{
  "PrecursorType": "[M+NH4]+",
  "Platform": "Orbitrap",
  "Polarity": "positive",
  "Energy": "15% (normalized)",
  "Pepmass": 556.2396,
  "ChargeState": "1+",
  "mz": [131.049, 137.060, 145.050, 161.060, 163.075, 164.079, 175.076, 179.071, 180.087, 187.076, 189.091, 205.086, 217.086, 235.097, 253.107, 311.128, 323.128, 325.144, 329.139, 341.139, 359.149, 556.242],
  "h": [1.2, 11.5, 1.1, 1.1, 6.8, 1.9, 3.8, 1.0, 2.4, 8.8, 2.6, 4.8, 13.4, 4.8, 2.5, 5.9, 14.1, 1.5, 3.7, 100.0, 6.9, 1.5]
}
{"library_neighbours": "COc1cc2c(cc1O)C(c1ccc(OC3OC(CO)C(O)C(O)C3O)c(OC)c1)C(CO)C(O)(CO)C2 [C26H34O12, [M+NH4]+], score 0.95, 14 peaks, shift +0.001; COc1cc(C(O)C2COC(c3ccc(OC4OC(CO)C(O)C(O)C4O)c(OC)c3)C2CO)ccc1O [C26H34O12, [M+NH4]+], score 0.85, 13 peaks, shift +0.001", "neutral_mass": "538.2050", "formula": "C26H34O12", "precursor_ion": "C26H38NO12+", "rdbe": "10", "np_class": "Shikimates and Phenylpropanoids > Lignans", "smiles": "COc1cc(CC2(O)COC(c3ccc(OC4OC(CO)C(O)C(O)C4O)c(OC)c3)C2CO)ccc1O", "name": "Olivil 4'-O-beta-D-glucopyranoside"}
